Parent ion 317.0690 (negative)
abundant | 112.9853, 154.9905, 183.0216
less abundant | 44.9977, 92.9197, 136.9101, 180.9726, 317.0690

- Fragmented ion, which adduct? [M-H]-
- Which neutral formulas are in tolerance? C14H11FN4O4 (-0.5 ppm), C10H16ClN6O2P (+0.6 ppm), C16H15ClN2O3 (-2.7 ppm), C16H18Cl2F2 (+2.9 ppm), C13H15FO8 (+3.7 ppm); 36 CHNOPSFCl formulas within 5 ppm
- Deduce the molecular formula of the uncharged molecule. C16H15ClN2O3
- Interpreted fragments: 183.0216 C9H8ClO2-, 154.9905 C7H4ClO2-
- Connectivity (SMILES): C(C(=O)Nc1cnccc1C)c1cc(Cl)c2c(c1)OCCO2
- Which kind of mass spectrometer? Orbitrap ID-X
- Energy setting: stepped or merged NCE 20/30/60
